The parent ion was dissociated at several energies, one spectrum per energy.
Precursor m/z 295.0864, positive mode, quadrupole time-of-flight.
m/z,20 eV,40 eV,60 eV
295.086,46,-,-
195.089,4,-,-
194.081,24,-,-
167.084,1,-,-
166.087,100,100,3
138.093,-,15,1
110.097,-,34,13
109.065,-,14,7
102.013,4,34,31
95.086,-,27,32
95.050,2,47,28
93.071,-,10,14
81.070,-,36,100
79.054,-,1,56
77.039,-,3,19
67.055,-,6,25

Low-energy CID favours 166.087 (C9H12NO2+), whereas high-energy CID favours 81.070 (C6H9+).
1. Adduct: [M+H]+
2. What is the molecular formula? C12H14N4O3S
3. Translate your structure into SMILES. O=C(CN1C(=O)C2CCCCC2C1=O)Nc1nncs1
